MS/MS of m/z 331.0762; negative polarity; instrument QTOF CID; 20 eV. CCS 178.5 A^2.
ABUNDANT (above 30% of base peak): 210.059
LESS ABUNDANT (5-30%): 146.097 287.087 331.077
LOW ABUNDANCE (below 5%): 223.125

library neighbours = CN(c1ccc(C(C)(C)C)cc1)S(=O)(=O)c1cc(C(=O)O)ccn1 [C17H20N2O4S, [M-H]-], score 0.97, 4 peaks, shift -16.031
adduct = [M-H]-
neutral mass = 332.0831
formula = C16H16N2O4S
precursor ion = C16H15N2O4S-
fragments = 287.087 C15H15N2O2S-; 210.059 C10H12NO2S-; 146.097 C10H12N-
smiles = C(=O)(O)c1ccnc(S(=O)(=O)N2CC(C)(C)c3ccccc32)c1
